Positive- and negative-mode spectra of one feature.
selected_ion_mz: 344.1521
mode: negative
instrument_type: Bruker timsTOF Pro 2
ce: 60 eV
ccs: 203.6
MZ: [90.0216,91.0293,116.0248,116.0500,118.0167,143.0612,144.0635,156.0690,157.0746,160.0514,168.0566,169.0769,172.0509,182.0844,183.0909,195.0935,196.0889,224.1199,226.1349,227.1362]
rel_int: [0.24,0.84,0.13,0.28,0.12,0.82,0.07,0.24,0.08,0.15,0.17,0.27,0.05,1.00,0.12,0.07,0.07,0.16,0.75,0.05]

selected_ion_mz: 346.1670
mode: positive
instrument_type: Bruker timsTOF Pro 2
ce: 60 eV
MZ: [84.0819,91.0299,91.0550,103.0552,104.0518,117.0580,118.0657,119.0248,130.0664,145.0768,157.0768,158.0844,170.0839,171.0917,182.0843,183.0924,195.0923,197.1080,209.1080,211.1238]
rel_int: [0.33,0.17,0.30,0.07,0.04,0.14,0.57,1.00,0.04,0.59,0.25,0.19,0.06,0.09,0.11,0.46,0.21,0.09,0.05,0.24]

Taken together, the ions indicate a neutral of 345.1594 from 344.1521 as [M-H]-, 345.1597 from 346.1670 as [M+H]+.
What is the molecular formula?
C20H19N5O
Write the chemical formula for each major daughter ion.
from the [M+H]+ precursor, 183.0924 C12H11N2+, 145.0768 C9H9N2+, 119.0248 C6H3N2O+, 118.0657 C8H8N+, 84.0819 C5H10N+
What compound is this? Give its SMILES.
C(#N)c1cc(C(=O)N2CCCCC2c2nc(-c3ccccc3)c[nH]2)c[nH]1
